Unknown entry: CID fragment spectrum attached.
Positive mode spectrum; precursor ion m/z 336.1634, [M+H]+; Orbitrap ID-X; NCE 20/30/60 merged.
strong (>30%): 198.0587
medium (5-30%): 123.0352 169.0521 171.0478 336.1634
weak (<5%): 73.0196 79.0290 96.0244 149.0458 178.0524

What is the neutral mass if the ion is [M+H]+? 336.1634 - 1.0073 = 335.1561 Da.
How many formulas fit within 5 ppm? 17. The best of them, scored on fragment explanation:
C16H19F2N5O +1.1 ppm, 100%
C18H25NO3S +1.8 ppm, 94%
C14H24F2N3O2P -3.9 ppm, 94%
C12H26N5O2PS +4.9 ppm, 94%
Assigned: C16H19F2N5O; ppm error +1.1; rings + double bonds 9.
Fragment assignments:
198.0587 C7H6F2N5+, loss of C9H14O
178.0524 C7H5FN5+, loss of C9H15FO
171.0478 C6H5F2N4+, loss of C10H15NO
Assign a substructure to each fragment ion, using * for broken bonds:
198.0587 *CN(*)c1ccc2nnc(C(F)F)n2n1
171.0478 *c1ccc2nnc(C(F)F)n2n1
The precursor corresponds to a C16H19F2N5O species with structure FC(F)c1nnc2ccc(N3CC4(CCOCC4)C3C3CC3)nn12.
